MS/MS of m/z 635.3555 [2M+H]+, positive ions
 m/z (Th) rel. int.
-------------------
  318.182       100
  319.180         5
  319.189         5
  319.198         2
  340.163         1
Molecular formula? C17H23N3O3. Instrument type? Bruker timsTOF Pro 2. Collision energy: 20 eV. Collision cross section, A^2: 258.5.
